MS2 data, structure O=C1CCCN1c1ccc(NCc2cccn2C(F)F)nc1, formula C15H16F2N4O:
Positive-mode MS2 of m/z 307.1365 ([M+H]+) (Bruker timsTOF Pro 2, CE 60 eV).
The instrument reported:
strong (>30%): 80.050 [C5H6N+] 130.047 [C6H6F2N+] 161.072 [C9H9N2O+]
medium (5-30%): 105.045 [C6H5N2+] 106.065 133.076 [C8H9N2+] 190.098 [C10H12N3O+]
weak (<5%): 106.052 [C6H6N2+]
